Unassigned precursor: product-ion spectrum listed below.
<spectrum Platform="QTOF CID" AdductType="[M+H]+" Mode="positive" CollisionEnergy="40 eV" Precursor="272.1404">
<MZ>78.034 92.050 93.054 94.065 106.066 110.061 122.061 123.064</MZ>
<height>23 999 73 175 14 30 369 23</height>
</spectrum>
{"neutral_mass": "271.1321", "precursor_ion": "C15H18N3O2+", "fragments": "122.061 C7H8NO+; 94.065 C6H8N+; 92.050 C6H6N+", "formula": "C15H17N3O2", "rdbe": "9", "groups": "amide, methoxy, secondary amine, benzene ring, pyridine", "smiles": "COc1ncccc1CNC(C(N)=O)c1ccccc1", "name": "2-{[(2-methoxypyridin-3-yl)methyl]amino}-2-phenylacetamide"}
